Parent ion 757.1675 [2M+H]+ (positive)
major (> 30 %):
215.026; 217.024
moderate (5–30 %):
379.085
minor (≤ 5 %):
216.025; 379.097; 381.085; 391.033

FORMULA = C18H19ClN2O3S
GROUPS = amide; sulfonamide; benzene ring; pyrrolidine; aryl chloride
SMILES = CS(=O)(=O)NC1CCN(C(=O)c2cc(-c3ccccc3)ccc2Cl)C1
NAME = N-(1-{4-chloro-[1,1'-biphenyl]-3-carbonyl}pyrrolidin-3-yl)methanesulfonamide
INSTRUMENT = Bruker timsTOF Pro 2
COLLISION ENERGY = 60 eV
CCS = 251.2
